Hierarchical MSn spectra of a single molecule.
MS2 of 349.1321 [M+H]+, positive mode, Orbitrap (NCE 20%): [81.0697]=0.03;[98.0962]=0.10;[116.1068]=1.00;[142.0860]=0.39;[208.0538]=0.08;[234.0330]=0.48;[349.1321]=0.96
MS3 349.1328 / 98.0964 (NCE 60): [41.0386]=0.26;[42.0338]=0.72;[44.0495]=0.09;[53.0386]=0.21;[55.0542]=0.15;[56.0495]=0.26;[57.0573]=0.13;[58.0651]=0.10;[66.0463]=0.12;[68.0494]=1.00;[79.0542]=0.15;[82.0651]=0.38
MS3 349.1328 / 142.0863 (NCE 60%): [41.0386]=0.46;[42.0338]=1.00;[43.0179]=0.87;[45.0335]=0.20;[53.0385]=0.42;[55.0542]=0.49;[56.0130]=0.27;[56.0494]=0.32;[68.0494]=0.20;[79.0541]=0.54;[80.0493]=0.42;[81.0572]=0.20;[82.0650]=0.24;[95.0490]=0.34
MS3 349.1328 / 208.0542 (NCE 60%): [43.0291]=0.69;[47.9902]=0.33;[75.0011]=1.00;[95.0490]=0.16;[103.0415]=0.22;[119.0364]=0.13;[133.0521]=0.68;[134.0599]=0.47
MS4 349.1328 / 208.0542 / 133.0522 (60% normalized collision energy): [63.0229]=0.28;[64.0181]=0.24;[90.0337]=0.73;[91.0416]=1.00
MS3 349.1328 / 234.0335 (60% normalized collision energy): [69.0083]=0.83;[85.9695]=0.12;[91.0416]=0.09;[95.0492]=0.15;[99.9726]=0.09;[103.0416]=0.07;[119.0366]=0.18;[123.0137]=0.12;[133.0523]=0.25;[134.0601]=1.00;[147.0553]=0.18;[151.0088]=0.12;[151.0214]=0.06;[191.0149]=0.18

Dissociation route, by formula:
C16H21N4O3S+, minus C10H9N3O3S gives C6H12N+
C16H21N4O3S+, minus C9H9N3OS gives C7H12NO2+
C16H21N4O3S+, minus C7H11NO2 gives C9H10N3OS+
C16H21N4O3S+, minus C6H13NO gives C10H8N3O2S+
What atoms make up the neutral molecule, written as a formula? C16H20N4O3S
Q: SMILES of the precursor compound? COc1ccc(-c2nnc(NC(=O)N3CC(O)C(C)(C)C3)s2)cc1
What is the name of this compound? 4-hydroxy-N-[5-(4-methoxyphenyl)-1,3,4-thiadiazol-2-yl]-3,3-dimethylpyrrolidine-1-carboxamide
